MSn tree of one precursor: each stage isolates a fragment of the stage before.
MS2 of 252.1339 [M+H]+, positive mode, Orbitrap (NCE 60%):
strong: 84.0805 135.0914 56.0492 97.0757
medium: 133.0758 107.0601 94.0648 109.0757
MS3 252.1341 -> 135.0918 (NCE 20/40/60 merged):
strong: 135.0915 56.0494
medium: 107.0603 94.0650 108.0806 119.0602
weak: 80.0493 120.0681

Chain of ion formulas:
C12H18N3O3+ -(C4H7NO3)-> C8H11N2+
What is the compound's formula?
C12H17N3O3
Deduced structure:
CCN1C(=O)CC(C(=O)O)C1c1cnn(C)c1C
